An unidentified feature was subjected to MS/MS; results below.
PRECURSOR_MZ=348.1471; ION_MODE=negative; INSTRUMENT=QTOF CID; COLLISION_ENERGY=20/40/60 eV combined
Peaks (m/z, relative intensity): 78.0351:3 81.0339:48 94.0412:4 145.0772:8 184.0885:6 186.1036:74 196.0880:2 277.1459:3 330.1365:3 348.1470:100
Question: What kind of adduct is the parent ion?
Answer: [M-H]-
Question: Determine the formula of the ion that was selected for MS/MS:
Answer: C19H18N5O2-
Question: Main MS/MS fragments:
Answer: 186.1036 C11H12N3-; 184.0885 C11H10N3-; 94.0412 C4H4N3-
Question: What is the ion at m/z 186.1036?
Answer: C11H12N3-
Question: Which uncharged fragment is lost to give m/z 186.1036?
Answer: C8H6N2O2
Question: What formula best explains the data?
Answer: C19H19N5O2
Question: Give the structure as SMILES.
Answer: Cc1cccc(Cn2nccc2NC(=O)C(=O)NCc2cccnc2)c1
